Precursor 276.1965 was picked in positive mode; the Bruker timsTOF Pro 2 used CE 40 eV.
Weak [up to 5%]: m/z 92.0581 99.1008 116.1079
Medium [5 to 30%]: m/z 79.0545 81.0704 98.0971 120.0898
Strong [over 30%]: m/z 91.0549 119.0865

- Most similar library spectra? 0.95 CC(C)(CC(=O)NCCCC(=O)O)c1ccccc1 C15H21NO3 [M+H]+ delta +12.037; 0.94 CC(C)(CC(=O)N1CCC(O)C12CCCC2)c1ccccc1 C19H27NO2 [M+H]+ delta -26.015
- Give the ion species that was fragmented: [M+H]+
- Possible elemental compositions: C10H25N7S (0.0 ppm), C14H26FNO3 (-1.6 ppm), C17H25NO2 (+2.5 ppm), C12H26ClN5 (+5.6 ppm), C14H29NO2S (-9.7 ppm); 6 CHNOPSFCl formulas within 10 ppm
- Empirical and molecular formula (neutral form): C17H25NO2
- Substructure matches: amide; alcohol; benzene ring
- Annotation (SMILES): CC(C)(CC(=O)NCC1CCCC1O)c1ccccc1
- What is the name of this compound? N-{[(1R,2S)-2-hydroxycyclopentyl]methyl}-3-methyl-3-phenylbutanamide
